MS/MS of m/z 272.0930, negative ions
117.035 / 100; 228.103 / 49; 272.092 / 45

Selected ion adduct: [M-H]-
Candidate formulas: C15H15NO4 (+0.6 ppm), C10H18F3NO2S (-2.8 ppm), C10H15F4NO3 (+5.4 ppm), C16H16FNS (+5.6 ppm), C9H20ClNO6 (+8.6 ppm); 25 CHNOPSFCl formulas within 10 ppm
Elemental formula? C15H15NO4
Exercise: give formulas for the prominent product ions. 228.103 C14H14NO2-; 117.035 C8H5O-
Which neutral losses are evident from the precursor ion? CO2 (carbon dioxide) to 228.103
Connectivity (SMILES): C1C(C(=O)O)CCCN1C(=O)c1coc2ccccc12
Instrument: Bruker timsTOF Pro 2
Energy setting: stepped 20/40/60 eV
Collision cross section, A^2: 164.9
